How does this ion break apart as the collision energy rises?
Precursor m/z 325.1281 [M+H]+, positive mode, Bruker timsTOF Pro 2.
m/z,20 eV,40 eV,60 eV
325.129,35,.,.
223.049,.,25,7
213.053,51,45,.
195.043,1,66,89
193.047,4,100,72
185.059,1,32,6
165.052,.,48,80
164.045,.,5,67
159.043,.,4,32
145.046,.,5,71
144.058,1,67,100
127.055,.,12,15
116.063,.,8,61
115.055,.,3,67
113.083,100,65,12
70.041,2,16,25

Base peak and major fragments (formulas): 213.053 C11H8F3O+, 195.043 C11H6F3+, 193.047 C11H7F2O+, 185.059 C10H8F3+, 159.043 C8H6F3+, 113.083 C4H9N4+, 70.041 C2H4N3+. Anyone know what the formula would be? C15H15F3N4O. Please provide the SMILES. CN(Cc1nnc[nH]1)C(=O)C1CC1c1cccc(C(F)(F)F)c1.
